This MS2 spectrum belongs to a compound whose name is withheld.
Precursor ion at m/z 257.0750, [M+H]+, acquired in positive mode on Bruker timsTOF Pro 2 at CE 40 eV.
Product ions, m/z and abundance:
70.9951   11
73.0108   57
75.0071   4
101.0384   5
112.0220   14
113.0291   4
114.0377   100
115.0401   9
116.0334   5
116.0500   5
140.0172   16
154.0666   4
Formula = C14H12N2OS
Groups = amide; benzene ring; thiazole; alkyne
Smiles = C#Cc1cccc(NC(=O)c2sc(C)nc2C)c1
